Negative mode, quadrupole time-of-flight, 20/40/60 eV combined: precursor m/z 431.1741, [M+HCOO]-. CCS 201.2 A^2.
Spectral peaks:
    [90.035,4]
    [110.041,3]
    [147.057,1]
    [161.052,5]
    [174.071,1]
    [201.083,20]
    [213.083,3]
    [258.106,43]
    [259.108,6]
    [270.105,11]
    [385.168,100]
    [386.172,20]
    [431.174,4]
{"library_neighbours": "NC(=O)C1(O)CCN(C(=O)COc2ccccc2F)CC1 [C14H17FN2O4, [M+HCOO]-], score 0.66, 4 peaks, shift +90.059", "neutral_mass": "386.1754", "candidate_formulas": "C19H30O6S (-1.1 ppm), C20H23FN4O3 (+1.2 ppm), C19H28ClFN2O3 (-3.5 ppm), C16H32Cl2N2O4 (+5.1 ppm), C17H25ClF2N6 (-9.9 ppm); 91 CHNOPSFCl formulas within 10 ppm", "formula": "C20H23FN4O3", "fragments": "385.168 C20H22FN4O3-, 258.106 C14H13FN3O-, 201.083 C12H10FN2-", "neutral_losses": "CH2O2 (formic acid from the adduct) to 385.168", "groups": "amide, lactam, benzene ring, pyrazole, aryl fluoride", "smiles": "CN1C(=O)CC(CNC(=O)C2CCOC2)C1c1cnn(-c2ccc(F)cc2)c1"}
